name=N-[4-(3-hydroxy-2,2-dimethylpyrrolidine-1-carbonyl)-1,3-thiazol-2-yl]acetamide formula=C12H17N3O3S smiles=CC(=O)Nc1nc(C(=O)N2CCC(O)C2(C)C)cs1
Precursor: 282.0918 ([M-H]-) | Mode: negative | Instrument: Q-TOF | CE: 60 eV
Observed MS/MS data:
+++ 30-100%:
83.0255
++ 5-30%:
70.9839	96.9864 [C3HN2S-]	97.9948 [C3H2N2S-]	126.0023 [C5H4NOS-]	198.0593
+ 0-5%:
142.0333	239.0757
CCS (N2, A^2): 170.9
